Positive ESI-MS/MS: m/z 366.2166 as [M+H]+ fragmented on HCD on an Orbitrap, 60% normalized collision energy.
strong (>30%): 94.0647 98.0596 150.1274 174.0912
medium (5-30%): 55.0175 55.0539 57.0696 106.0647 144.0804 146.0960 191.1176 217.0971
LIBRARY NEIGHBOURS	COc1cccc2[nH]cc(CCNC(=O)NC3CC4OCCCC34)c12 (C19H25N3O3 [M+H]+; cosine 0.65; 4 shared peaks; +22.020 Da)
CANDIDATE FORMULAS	C17H27F4N3O (+0.8 ppm), C19H31ClF3N (-1.1 ppm), C15H24FN9O (+1.5 ppm), C22H27N3O2 (-2.7 ppm); 17 CHNOPSFCl formulas within 5 ppm
FORMULA	C22H27N3O2
DIAGNOSTIC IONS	57.0696 = butyl cation
SMILES	CC(C)(C)c1ccc(NC(=O)NCC2CC(=O)N(c3ccccc3)C2)cc1
